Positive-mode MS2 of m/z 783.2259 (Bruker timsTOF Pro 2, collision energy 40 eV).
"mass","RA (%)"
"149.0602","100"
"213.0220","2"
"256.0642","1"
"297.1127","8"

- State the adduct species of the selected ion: [2M+H]+
- Which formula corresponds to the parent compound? C19H21NO6S
- Top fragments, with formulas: 149.0602 C9H9O2+
- SMILES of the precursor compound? CN(Cc1ccc2c(c1)OCCO2)S(=O)(=O)c1ccc2c(c1)OCCCO2
- Name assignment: N-[(2,3-dihydro-1,4-benzodioxin-6-yl)methyl]-N-methyl-3,4-dihydro-2H-1,5-benzodioxepine-7-sulfonamide
